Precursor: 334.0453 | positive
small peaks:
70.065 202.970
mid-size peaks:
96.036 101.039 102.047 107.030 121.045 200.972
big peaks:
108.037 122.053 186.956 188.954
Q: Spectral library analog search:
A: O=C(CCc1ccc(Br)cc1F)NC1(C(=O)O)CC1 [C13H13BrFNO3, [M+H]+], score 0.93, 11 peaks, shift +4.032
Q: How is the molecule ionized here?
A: [M+H]+
Q: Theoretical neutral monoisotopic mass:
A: 333.0376
Q: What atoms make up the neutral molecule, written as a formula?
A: C13H17BrFNO3
Q: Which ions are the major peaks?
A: 200.972 C8H7BrF+; 186.956 C7H5BrF+; 122.053 C8H7F+; 121.045 C8H6F+; 108.037 C7H5F+; 107.030 C7H4F+; 102.047 C8H6+; 96.036 C6H5F+
Q: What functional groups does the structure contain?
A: amide, alcohol, benzene ring, aryl fluoride, aryl bromide
Q: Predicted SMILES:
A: c1cc(CCC(=O)NC(C)(CO)CO)c(F)cc1Br
Q: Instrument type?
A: Bruker timsTOF Pro 2
Q: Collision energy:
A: 60 eV
Q: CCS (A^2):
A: 162.9
